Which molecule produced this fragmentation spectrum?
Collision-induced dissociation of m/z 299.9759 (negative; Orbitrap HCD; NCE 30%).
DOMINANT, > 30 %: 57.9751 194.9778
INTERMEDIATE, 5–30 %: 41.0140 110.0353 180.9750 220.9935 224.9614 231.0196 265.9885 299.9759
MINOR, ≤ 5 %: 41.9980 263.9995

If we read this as [M-H]-, the neutral should be 299.9759 + 1.0073 = 300.9832 Da.
Mass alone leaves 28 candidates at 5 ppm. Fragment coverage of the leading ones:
C9H5ClFN5O2S -1.6 ppm, 97%
C10H9ClN3O2PS -3.3 ppm, 100%
C11H9Cl2N3OS -3.9 ppm, 100%
Equal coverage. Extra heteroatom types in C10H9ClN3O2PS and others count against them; C11H9Cl2N3OS stands (-3.9 ppm, RDBE 8).
Interpretation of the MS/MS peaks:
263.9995 C11H7ClN3OS-, loss of hydrogen chloride (ClH)
110.0353 C4H4N3O-, loss of C7H4Cl2S
41.9980 CNO-, loss of C10H8Cl2N2S; cyanate
Rough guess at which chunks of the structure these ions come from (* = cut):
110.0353 *c1nc(=O)c(C)n[nH]1
The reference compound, Cc1n[nH]c(SCc2ccc(Cl)cc2Cl)nc1=O, has the formula C11H9Cl2N3OS.
